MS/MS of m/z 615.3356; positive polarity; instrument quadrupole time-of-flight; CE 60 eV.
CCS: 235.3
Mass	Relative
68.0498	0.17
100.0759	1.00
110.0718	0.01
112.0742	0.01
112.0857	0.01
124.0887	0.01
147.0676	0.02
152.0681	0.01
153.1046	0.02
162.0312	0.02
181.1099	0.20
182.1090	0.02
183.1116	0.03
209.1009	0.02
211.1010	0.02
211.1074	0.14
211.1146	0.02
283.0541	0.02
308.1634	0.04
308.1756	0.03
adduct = [2M+H]+
neutral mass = 307.1644
formula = C14H21N5O3
smiles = C1C(OC)CNC1C(=O)N1CCN(c2cnn(C)c2)C(=O)C1
name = 4-[(2S,4S)-4-methoxypyrrolidine-2-carbonyl]-1-(1-methyl-1H-pyrazol-4-yl)piperazin-2-one
